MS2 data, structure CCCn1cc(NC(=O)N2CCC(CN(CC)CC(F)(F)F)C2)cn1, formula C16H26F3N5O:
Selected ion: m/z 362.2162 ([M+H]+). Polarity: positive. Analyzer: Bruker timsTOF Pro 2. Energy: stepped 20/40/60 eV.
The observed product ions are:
+++ (>30%): 140.0685, 237.1212, 362.2163
++ (5-30%): 84.0807, 92.0310, 112.0372, 152.0821, 211.1418
